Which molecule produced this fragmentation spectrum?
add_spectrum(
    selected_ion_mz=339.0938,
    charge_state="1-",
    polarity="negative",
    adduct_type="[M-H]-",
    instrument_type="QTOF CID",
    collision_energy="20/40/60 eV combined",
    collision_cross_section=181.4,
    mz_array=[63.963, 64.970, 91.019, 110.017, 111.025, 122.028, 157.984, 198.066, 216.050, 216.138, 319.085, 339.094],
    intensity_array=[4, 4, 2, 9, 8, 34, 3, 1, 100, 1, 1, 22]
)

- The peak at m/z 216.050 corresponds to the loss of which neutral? C5H5N3O
- What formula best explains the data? C14H17FN4O3S
- What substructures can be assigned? amide; sulfonamide; benzene ring; pyrazole; aryl fluoride
- Any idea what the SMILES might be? CC(C)NS(=O)(=O)c1ccc(F)c(C(=O)Nc2cnn(C)c2)c1
